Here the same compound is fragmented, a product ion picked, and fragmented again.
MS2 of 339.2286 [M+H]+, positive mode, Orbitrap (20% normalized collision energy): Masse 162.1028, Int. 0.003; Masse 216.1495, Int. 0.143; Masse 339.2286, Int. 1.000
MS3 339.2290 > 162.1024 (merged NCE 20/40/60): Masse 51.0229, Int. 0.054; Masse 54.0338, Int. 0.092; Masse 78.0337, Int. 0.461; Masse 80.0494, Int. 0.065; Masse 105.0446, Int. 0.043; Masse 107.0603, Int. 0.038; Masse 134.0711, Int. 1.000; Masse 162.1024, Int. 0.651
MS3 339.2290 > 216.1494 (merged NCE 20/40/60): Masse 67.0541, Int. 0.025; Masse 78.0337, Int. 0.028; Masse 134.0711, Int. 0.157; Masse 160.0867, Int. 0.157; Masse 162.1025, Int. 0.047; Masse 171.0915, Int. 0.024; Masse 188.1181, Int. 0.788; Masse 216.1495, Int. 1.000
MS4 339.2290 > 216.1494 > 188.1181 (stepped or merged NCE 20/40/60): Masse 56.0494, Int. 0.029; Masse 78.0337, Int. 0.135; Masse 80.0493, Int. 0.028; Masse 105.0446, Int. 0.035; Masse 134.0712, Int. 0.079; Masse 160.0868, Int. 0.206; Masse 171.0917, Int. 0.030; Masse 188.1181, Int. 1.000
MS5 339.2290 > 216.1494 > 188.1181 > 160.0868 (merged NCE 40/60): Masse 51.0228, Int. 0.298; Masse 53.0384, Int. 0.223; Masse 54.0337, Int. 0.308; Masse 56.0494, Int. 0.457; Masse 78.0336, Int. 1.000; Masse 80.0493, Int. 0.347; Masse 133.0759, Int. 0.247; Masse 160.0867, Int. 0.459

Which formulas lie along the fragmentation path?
C19H27N6+ -(C10H15N3)-> C9H12N3+
C19H27N6+ -(C6H9N3)-> C13H18N3+ -(C2H4)-> C11H14N3+ -(C2H4)-> C9H10N3+
{"formula": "C19H26N6", "smiles": "n1cc(C)cnc1N(C)C1CCCN(c2cc(C3CCC3)ncn2)C1"}
